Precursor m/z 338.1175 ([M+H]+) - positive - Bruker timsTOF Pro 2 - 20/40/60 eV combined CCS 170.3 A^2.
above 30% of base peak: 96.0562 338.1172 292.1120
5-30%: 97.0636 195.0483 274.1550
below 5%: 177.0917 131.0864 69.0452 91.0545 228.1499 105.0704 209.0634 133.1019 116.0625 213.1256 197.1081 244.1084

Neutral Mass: 337.1096
Precursor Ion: C15H20N3O4S+
Formula: C15H19N3O4S
Groups: carboxylic acid; aniline nitrogen; sulfonamide; benzene ring; pyrazole
Smiles: Cc1cc(C)c(S(=O)(=O)Nc2cnn(C)c2)c(C)c1CC(=O)O
Name: 2-{2,4,6-trimethyl-3-[(1-methyl-1H-pyrazol-4-yl)sulfamoyl]phenyl}acetic acid
